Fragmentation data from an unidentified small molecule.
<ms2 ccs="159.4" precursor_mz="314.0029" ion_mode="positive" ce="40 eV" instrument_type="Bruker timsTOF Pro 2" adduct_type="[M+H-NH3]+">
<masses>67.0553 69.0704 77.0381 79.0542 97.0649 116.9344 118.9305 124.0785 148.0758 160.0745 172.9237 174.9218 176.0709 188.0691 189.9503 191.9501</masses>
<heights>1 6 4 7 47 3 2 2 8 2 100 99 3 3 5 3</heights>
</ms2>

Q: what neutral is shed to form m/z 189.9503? C7H8O2
Molecular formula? C12H15BrN2O4
What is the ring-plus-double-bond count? 6
Functional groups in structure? amide, furan, aryl bromide
SMILES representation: NC(=O)C1(CNC(=O)c2ccc(Br)o2)CCOCC1
